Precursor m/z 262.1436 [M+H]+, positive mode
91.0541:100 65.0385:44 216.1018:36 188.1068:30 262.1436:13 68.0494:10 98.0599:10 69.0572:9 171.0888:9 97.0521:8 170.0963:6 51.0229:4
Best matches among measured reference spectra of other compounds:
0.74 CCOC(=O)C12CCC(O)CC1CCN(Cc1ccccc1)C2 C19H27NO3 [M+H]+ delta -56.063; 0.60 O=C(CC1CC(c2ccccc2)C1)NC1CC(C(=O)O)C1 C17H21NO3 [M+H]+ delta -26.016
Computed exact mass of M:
261.1365
Which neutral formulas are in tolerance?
C15H19NO3 (-0.7 ppm), C10H20ClN5O (+2.6 ppm), C8H19N7OS (-3.3 ppm), C10H19F4NO2 (+4.3 ppm); 6 CHNOPSFCl formulas within 5 ppm
Neutral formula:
C15H19NO3
Hydrogen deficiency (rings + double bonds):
7
Structure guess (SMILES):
CCOC(=O)C1CCN(Cc2ccccc2)CC1=O
Instrument:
Orbitrap ID-X, MSn scans merged into one pseudo-MS2
Collision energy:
stepped or merged NCE 20/30/40/60
